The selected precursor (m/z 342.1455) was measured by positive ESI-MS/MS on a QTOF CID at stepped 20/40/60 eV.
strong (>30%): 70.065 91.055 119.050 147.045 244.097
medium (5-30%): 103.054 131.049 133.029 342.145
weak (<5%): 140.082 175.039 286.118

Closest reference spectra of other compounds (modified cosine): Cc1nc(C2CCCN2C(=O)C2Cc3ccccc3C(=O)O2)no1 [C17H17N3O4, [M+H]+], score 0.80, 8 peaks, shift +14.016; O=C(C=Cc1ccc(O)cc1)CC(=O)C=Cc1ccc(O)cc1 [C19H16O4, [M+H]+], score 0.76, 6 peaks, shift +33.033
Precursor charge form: [M+H]+
Monoisotopic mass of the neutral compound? 341.1376
Possible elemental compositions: C18H19N3O4 (+2.0 ppm), C13H19F4N3O3 (+5.8 ppm), C10H21ClF5N5 (-6.9 ppm); 55 CHNOPSFCl formulas within 10 ppm
Assigned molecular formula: C18H19N3O4
Annotated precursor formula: C18H20N3O4+
Fragmentation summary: 244.097 C14H14NO3+, 119.050 C8H7O+, 91.055 C7H7+
Degrees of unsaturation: 11
What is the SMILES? CCc1nc(C2CCCN2C(=O)C2Cc3ccccc3C(=O)O2)no1
